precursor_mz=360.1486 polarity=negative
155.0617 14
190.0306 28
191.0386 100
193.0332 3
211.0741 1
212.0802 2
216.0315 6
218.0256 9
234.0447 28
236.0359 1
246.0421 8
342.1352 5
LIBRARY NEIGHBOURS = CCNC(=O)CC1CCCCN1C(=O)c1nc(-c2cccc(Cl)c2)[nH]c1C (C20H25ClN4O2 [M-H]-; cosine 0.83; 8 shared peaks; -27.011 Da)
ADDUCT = [M-H]-
FORMULA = C19H24ClN3O2
PRECURSOR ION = C19H23ClN3O2-
FRAGMENTS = 246.0421 C12H9ClN3O-; 234.0447 C11H9ClN3O-; 216.0315 C11H7ClN3-; 191.0386 C10H8ClN2-; 155.0617 C10H7N2-
SMILES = CCCC1(O)CCN(C(=O)c2nc(-c3cccc(Cl)c3)[nH]c2C)CC1
INSTRUMENT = Bruker timsTOF Pro 2
COLLISION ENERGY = 60 eV
CCS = 193.8
